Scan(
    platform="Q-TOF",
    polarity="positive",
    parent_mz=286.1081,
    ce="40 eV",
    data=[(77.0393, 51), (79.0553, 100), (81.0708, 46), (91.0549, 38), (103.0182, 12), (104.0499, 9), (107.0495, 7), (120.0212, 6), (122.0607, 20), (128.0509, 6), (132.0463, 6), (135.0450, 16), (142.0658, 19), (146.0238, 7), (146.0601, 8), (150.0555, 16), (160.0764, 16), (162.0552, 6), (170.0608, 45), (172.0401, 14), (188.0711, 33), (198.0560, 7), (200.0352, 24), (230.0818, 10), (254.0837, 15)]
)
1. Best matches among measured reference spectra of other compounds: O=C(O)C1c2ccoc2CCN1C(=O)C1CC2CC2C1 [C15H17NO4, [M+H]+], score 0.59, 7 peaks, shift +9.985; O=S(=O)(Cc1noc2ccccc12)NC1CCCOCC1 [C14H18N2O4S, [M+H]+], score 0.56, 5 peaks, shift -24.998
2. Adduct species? [M+H]+
3. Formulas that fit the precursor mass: C9H21ClN3O3P (-0.3 ppm), C16H15NO4 (+2.5 ppm), C14H20FNS2 (-4.5 ppm), C6H14ClF2N9 (-7.2 ppm), C9H20FN3O2S2 (+9.6 ppm); 31 CHNOPSFCl formulas within 10 ppm
4. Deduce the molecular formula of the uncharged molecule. C16H15NO4
5. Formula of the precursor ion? C16H16NO4+
6. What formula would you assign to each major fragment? 81.0708 C6H9+; 79.0553 C6H7+; 77.0393 C6H5+
7. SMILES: COC(=O)c1ccc(N2C(=O)C3CC=CCC3C2=O)cc1
8. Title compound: methyl 4-(1,3-dioxo-2,3,3a,4,7,7a-hexahydro-1H-isoindol-2-yl)benzoate
